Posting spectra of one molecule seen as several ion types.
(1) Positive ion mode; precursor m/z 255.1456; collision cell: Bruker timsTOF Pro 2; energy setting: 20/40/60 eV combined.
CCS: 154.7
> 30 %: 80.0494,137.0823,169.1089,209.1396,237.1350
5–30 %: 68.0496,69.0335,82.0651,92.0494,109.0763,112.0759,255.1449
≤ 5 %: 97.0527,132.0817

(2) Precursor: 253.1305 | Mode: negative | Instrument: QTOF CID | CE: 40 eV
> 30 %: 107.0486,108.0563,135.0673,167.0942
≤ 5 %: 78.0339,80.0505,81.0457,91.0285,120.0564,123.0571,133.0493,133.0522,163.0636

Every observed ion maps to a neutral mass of 254.1383 from 255.1456 as [M+H]+, 254.1378 from 253.1305 as [M-H]-.
So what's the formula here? C11H18N4O3
Assigned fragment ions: from the [M-H]- precursor, 167.0942 C7H11N4O-, 135.0673 C6H7N4-, 108.0563 C5H6N3-, 91.0285 C5H3N2-, 78.0339 C5H4N-
Predicted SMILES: COC1CN(C(=O)C(C)(C)O)CC1c1c[nH]nn1
